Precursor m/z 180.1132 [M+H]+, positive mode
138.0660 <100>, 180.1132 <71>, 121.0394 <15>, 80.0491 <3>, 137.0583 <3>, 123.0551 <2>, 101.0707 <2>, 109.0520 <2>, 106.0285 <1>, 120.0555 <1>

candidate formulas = C9H13N3O (+0.3 ppm)
formula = C9H13N3O
fragments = 138.0660 C6H8N3O+, 121.0394 C6H5N2O+, 80.0491 C5H6N+
neutral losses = C3H6 (propene) to 138.0660
class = Organoheterocyclic compounds > Pyridines and derivatives > Pyridinecarboxylic acids and derivatives
smiles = CC(C)NNC(=O)c1ccncc1
name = iproniazid
instrument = Orbitrap ID-X
collision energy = NCE 15%
